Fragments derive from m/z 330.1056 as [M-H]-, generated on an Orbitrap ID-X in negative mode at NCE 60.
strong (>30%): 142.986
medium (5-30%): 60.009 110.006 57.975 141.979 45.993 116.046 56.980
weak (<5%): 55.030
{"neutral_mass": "331.1137", "formula": "C12H21N5O2S2", "fragments": "142.986 C5H5NS2-; 141.979 C5H4NS2-; 116.046 C3H6N3O2-; 110.006 C5H4NS-; 56.980 C2HS-; 55.030 C2H3N2-; 45.993 NO2-", "class": "Azoles / Thiazoles", "smiles": "CNC(=C[N+](=O)[O-])NCCSCc1csc(CN(C)C)n1", "name": "Axid Ar"}
